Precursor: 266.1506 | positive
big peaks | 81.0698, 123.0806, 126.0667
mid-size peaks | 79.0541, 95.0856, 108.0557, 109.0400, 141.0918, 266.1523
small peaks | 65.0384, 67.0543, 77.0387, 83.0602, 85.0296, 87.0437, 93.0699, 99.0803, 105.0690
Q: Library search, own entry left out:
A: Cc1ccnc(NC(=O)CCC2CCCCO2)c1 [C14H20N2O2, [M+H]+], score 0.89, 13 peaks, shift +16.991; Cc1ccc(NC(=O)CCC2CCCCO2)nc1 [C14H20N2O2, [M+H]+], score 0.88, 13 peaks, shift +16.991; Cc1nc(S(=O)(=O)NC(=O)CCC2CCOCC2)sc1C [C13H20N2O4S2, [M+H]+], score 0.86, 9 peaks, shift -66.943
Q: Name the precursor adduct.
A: [M+H]+
Q: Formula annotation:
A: C13H19N3O3
Q: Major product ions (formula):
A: 141.0918 C8H13O2+, 126.0667 C5H8N3O+, 123.0806 C8H11O+, 109.0400 C5H5N2O+, 108.0557 C5H6N3+, 95.0856 C7H11+, 81.0698 C6H9+, 79.0541 C6H7+
Q: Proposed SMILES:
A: Cc1cc(NC(=O)CCC2CCC(C)O2)nc(=O)[nH]1
Q: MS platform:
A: Bruker timsTOF Pro 2
Q: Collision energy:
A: 20/40/60 eV combined
Q: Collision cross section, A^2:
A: 160.7
